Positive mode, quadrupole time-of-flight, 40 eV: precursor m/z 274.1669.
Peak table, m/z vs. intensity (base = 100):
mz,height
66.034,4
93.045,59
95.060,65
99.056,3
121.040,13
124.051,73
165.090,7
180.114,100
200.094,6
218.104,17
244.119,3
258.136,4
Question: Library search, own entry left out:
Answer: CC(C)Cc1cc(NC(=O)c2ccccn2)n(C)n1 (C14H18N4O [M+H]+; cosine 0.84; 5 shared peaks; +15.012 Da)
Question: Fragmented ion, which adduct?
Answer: [M+H]+
Question: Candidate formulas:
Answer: C11H20FN5O2 (-1.8 ppm), C14H19N5O (+2.4 ppm), C12H24N3O2P (-3.6 ppm), C9H19F4N5 (+7.2 ppm); 10 CHNOPSFCl formulas within 10 ppm
Question: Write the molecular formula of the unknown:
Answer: C14H19N5O
Question: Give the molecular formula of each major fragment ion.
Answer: 218.104 C10H12N5O+, 180.114 C9H14N3O+, 124.051 C5H6N3O+, 95.060 C5H7N2+, 93.045 C5H5N2+
Question: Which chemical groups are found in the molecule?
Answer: amide; pyrazole
Question: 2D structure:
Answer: n1cc(C)ncc1C(=O)Nc1cc(C(C)(C)C)nn1C
